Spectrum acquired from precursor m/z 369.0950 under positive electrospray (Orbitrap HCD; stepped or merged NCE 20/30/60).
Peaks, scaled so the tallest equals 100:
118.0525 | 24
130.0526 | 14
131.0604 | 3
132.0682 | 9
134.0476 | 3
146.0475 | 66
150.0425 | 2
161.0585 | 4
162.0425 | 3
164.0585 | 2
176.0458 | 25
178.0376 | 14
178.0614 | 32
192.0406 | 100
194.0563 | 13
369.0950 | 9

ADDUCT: [M+H]+
CANDIDATE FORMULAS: C22H10F2N4 (+1.0 ppm), C12H19F2N4O3PS (-1.7 ppm), C10H22FO11P (-1.8 ppm), C16H12N6O5 (+2.2 ppm), C11H13ClF4N8 (-2.9 ppm); 72 CHNOPSFCl formulas within 5 ppm
FORMULA: C16H12N6O5
FRAGMENTS: 192.0406 C8H6N3O3+; 178.0614 C8H8N3O2+; 176.0458 C8H6N3O2+; 146.0475 C8H6N2O+; 118.0525 C7H6N2+
SMILES: c1(COCc2nc3ccc([N+](=O)[O-])cc3[nH]2)nc2ccc([N+](=O)[O-])cc2[nH]1
